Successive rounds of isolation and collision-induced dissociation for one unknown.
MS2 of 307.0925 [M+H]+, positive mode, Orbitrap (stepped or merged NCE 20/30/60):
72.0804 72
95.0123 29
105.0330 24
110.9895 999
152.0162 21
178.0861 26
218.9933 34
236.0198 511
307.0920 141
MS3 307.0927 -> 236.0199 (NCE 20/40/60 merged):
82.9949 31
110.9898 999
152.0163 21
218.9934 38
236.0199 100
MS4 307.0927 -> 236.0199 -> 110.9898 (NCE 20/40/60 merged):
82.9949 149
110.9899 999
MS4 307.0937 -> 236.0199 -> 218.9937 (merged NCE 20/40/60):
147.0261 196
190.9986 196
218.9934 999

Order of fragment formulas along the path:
C15H19N2OS2+ -(C4H9N)-> C11H10NOS2+ -(C6H7NS)-> C5H3OS+
C15H19N2OS2+ -(C4H9N)-> C11H10NOS2+ -(H3N)-> C11H7OS2+
Question: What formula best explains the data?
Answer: C15H18N2OS2
Question: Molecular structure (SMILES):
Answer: C1CCCN1C(CNC(=O)c1cccs1)c1ccsc1
